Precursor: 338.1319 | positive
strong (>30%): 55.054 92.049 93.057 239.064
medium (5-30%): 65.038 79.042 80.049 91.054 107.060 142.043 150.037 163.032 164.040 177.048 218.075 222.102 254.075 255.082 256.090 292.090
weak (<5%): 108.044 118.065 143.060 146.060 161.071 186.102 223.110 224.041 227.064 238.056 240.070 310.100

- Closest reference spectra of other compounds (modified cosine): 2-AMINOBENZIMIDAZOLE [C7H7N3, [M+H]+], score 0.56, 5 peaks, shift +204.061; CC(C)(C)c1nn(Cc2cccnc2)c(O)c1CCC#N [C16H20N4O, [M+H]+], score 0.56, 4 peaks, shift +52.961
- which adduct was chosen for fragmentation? [M+H]+
- What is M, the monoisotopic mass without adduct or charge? 337.1249
- What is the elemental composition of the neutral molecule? C19H19N3OS
- Annotated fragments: 239.064 C14H11N2S+, 93.057 C6H7N+, 92.049 C6H6N+
- Enter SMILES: Cc1cccc2sc(N(Cc3cccnc3)C(=O)C3CCC3)nc12
- Which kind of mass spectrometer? Orbitrap ID-X
- Collision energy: NCE 60
